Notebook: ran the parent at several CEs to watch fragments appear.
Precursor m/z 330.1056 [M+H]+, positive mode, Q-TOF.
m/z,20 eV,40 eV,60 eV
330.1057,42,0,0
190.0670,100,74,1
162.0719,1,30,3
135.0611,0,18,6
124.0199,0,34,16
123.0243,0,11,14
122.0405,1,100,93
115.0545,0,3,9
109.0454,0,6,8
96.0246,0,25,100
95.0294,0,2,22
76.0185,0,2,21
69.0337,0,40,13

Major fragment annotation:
162.0719 C10H9FN+; 124.0199 C6H3FNO+; 96.0246 C5H3FN+; 95.0294 C6H4F+; 76.0185 C5H2N+
Predicted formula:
C17H13F2N3O2
Enter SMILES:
O=C(NCCc1coc(-c2ccc(F)cc2)n1)c1cncc(F)c1
